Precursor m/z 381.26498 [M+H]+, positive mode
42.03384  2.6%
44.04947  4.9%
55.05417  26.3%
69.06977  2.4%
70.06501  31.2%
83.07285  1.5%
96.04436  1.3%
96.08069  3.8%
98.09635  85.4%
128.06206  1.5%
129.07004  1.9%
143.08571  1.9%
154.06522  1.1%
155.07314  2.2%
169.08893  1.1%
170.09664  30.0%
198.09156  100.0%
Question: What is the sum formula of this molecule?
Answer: C23H32N4O
Question: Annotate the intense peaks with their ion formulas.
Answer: 198.09156 C13H12NO+, 170.09664 C12H12N+, 98.09635 C6H12N+, 70.06501 C4H8N+, 55.05417 C4H7+
Question: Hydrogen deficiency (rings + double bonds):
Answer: 10
Question: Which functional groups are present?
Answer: amide; tertiary amine; benzene ring; piperidine; piperazine
Question: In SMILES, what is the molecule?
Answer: C1CN(C)CCC1N1CCN(C(=O)c2cc(-c3ccc(C)cc3)cn2C)CC1
Question: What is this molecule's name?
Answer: 1-[1-METHYL-4-(4-METHYLPHENYL)-1H-PYRROLE-2-CARBONYL]-4-(1-METHYLPIPERIDIN-4-YL)PIPERAZINE
Question: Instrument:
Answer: Orbitrap ID-X
Question: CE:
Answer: NCE 60
